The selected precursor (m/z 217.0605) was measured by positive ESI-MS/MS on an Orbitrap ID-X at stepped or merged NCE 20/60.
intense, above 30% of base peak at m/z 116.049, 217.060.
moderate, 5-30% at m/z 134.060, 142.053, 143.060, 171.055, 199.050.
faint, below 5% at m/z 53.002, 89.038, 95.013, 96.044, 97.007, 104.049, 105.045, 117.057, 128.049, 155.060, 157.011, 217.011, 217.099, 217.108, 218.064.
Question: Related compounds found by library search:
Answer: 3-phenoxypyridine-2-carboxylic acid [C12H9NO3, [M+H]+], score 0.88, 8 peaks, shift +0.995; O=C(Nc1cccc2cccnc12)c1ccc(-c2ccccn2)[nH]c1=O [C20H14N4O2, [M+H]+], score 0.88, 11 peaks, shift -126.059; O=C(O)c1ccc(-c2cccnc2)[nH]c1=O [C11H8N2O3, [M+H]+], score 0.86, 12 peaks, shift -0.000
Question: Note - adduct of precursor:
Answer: [M+H]+
Question: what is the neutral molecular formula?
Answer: C11H8N2O3
Question: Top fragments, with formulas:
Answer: 199.050 C11H7N2O2+, 171.055 C10H7N2O+, 143.060 C9H7N2+, 142.053 C9H6N2+
Question: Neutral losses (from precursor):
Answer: H2O (water) to 199.050, CH2O2 (formic acid (or H2O + CO)) to 171.055
Question: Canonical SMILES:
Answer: O=C(O)c1ccc(-c2ccccn2)[nH]c1=O
